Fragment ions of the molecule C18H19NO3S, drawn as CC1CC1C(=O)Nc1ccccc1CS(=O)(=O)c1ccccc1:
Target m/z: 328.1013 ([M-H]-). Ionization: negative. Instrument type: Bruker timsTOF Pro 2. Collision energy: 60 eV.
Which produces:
{"peak_list": {"63.961": [28, "O2S-"], "77.039": [46, "C6H5-"], "93.034": 25, "141.002": [100, "C6H5O2S-"]}}
